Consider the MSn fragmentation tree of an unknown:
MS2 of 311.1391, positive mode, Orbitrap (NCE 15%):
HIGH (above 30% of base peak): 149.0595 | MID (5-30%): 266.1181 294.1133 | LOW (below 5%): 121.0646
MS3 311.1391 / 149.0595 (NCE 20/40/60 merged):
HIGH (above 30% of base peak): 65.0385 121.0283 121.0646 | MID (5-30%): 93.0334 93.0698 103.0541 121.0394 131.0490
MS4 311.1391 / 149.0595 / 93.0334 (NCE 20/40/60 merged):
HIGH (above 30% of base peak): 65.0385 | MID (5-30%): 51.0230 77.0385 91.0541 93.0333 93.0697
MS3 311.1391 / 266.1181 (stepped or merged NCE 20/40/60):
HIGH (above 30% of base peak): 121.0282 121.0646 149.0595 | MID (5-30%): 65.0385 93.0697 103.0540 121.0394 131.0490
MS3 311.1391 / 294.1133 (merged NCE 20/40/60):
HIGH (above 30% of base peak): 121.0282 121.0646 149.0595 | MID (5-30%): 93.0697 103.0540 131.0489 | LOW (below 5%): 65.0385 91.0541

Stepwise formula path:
C18H19N2O3+, minus C9H10N2O gives C9H9O2+, minus C3H4O gives C6H5O+
C18H19N2O3+, minus CH3NO gives C17H16NO2+
C18H19N2O3+, minus H3N gives C18H16NO3+
1. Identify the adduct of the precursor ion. [M+H]+
2. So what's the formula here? C18H18N2O3
3. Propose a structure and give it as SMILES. CCOc1ccccc1C(=O)N1c2ccccc2CC1C(N)=O
